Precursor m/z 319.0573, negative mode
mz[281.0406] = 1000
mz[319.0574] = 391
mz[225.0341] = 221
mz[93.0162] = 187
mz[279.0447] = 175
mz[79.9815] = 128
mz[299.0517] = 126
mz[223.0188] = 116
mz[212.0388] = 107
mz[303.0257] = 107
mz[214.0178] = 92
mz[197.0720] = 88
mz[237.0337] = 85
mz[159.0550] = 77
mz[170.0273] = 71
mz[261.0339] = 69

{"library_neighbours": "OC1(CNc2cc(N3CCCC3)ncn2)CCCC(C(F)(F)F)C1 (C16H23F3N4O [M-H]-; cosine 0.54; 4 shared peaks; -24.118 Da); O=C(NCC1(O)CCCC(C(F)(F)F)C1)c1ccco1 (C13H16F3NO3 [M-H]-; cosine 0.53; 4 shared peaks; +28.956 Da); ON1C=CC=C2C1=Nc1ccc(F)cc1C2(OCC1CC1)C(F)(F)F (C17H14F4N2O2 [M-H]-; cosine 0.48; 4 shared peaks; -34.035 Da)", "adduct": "[M-H]-", "formula": "C12H14F2N2O4S", "fragments": "281.0406 C12H10FN2O3S-; 279.0447 C12H11N2O4S-; 225.0341 C9H9N2O3S-; 93.0162 C3H3F2O-; 79.9815 H2NO2S-", "smiles": "Cc1c(C(=O)N2CC(O)(C(F)F)C2)cccc1S(N)(=O)=O", "instrument": "Bruker timsTOF Pro 2", "collision_energy": "stepped 20/40/60 eV", "ccs": "170.1"}
